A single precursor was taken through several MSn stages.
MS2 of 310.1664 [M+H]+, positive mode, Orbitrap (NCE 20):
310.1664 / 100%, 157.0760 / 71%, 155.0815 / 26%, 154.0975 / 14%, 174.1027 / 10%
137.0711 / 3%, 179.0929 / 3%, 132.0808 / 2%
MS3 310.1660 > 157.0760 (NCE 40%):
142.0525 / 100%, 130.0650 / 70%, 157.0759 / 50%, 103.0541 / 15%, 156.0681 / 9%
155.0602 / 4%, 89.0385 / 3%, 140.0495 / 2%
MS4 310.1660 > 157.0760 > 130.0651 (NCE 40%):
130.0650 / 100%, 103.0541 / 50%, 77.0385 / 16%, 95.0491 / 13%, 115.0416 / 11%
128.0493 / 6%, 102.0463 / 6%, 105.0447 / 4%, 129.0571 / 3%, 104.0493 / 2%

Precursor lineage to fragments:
C17H20N5O+ -(C7H11N3O)-> C10H9N2+ -(CHN)-> C9H8N+
- Elemental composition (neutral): C17H19N5O
- Compound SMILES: CC(C)c1cc(C(=O)NN=Cc2c(C)[nH]c3ccccc23)n[nH]1
